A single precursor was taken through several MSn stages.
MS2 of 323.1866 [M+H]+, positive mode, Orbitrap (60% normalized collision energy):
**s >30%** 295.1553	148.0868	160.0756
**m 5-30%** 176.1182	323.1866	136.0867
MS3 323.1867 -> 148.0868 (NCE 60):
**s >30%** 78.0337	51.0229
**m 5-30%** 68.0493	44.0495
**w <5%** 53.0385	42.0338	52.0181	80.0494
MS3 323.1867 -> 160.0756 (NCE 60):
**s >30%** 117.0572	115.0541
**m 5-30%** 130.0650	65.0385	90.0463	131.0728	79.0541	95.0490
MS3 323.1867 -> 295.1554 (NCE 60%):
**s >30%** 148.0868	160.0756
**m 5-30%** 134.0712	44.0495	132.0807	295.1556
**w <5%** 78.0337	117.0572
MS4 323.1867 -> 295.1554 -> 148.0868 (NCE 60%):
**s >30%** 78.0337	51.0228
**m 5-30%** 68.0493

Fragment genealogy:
C19H23N4O+ -(C11H13NO)-> C8H10N3+
C19H23N4O+ -(C9H13N3)-> C10H10NO+
C19H23N4O+ -(C2H4)-> C17H19N4O+ -(C9H9NO)-> C8H10N3+
FORMULA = C19H22N4O
SMILES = O=c1cccc2n1CC1CC2CN(c2cc(C3CCC3)ncn2)C1
